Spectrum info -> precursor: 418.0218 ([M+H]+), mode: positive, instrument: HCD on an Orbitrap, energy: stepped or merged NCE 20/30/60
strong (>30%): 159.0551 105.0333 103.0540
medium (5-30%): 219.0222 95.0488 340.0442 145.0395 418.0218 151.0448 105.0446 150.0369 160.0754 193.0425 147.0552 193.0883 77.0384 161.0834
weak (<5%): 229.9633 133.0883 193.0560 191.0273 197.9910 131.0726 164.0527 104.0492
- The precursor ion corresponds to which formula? C18H17BrN3O2S+
- Assignment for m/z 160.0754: C10H10NO+
- Any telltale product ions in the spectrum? 77.0384 = phenyl
- Predicted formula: C18H16BrN3O2S
- SMILES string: Cc1cc(Br)cc(C)c1NC(=O)Cn1nc(-c2ccccc2)oc1=S
